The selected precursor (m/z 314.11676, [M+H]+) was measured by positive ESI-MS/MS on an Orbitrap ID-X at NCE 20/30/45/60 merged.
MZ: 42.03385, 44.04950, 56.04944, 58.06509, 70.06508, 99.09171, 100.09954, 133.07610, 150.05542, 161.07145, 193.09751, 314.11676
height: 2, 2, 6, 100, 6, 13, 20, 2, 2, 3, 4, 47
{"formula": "C13H19N3O4S", "smiles": "COC(=O)c1ccc(S(=O)(=O)N2CCN(C)CC2)nc1C"}
